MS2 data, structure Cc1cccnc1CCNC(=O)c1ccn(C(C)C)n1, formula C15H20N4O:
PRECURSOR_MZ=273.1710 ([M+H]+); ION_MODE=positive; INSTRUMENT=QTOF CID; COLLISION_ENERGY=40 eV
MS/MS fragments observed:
strong (>30%): 95.0244 120.0811
medium (5-30%): 92.0498 137.0714
Collision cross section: 168.4
